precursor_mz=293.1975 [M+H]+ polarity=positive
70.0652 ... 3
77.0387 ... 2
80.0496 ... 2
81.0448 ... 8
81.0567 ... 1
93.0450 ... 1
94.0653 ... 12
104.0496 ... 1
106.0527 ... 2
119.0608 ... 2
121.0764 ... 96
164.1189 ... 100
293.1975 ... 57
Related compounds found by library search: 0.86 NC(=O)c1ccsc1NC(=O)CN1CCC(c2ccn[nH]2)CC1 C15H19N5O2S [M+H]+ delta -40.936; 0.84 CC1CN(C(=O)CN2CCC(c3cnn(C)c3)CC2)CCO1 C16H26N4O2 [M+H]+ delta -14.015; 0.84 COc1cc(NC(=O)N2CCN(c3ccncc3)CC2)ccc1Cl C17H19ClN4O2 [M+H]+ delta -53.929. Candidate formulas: C15H24N4O2 (+1.0 ppm), C15H32OS2 (+2.6 ppm), C14H29ClN2O2 (-5.2 ppm); 10 CHNOPSFCl formulas within 10 ppm. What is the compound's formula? C15H24N4O2. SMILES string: C(=O)(CCN1CCC(c2ccn[nH]2)CC1)N1CCOCC1. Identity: 1-(morpholin-4-yl)-3-[4-(1H-pyrazol-5-yl)piperidin-1-yl]propan-1-one. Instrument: Bruker timsTOF Pro 2. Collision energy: 20/40/60 eV combined. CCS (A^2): 172.2.
